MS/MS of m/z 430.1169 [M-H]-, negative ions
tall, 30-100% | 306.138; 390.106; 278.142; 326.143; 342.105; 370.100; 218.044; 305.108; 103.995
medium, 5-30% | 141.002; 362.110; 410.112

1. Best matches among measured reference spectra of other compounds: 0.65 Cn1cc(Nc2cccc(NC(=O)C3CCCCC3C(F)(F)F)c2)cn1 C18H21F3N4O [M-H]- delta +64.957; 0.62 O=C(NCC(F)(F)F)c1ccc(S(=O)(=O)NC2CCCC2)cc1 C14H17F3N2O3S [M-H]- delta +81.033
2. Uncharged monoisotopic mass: 431.1239
3. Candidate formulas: C17H20F3N5O3S (+0.7 ppm), C21H23FN3O2PS (+2.1 ppm), C13H23ClFN5O8 (+5.2 ppm), C17H26ClN5O2S2 (+5.9 ppm), C19H19ClFN7O2 (-7.2 ppm); 224 CHNOPSFCl formulas within 10 ppm
4. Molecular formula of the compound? C17H20F3N5O3S
5. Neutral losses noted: FH (hydrogen fluoride) to 410.112
6. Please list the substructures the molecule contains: amide; sulfonamide; benzene ring; piperidine; trifluoromethyl
7. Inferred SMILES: FC(F)(F)CNC(=O)c1ccc(S(=O)(=O)N2CCCC(c3n[nH]c(C)n3)C2)cc1
8. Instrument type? Bruker timsTOF Pro 2
9. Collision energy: 40 eV
10. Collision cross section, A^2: 185.1
